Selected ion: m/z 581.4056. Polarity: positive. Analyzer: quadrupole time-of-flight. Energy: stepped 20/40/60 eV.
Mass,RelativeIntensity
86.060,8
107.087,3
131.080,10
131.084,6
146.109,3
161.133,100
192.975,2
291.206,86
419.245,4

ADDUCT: [2M+H]+
NEUTRAL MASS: 290.1994
FORMULA: C17H26N2O2
SMILES: CC(NC(=O)C1COCCN1)c1ccc(C(C)(C)C)cc1
